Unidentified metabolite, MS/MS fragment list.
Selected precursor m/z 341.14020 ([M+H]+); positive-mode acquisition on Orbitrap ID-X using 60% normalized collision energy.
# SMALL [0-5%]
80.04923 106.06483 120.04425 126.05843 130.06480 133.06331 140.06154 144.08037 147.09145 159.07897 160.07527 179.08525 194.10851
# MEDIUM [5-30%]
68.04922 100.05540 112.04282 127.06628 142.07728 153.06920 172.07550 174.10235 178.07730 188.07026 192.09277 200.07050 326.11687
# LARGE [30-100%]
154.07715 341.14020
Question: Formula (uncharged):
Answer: C18H17FN4O2
Question: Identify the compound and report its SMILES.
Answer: CCc1ncnc(N2CC3C(=O)N(c4ccccc4)C(=O)C3C2)c1F
Question: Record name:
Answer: 5-(6-ethyl-5-fluoropyrimidin-4-yl)-2-phenyl-octahydropyrrolo[3,4-c]pyrrole-1,3-dione
